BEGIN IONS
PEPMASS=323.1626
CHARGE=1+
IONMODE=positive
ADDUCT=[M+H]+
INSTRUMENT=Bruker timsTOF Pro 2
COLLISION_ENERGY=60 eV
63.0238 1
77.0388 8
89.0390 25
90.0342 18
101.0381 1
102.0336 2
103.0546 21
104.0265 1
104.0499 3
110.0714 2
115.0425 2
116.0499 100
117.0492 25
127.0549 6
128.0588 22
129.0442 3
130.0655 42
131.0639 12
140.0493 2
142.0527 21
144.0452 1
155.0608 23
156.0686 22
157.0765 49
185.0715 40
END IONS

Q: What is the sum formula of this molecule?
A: C17H18N6O
Q: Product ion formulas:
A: 157.0765 C10H9N2+, 130.0655 C9H8N+, 116.0499 C8H6N+
Q: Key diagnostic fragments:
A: 77.0388 = phenyl
Q: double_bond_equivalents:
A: 12
Q: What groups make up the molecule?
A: amide; benzene ring; pyrazole
Q: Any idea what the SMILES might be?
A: Cc1ccnn1-c1ccc(C(=O)N2CCn3c(C)nnc3C2)cc1
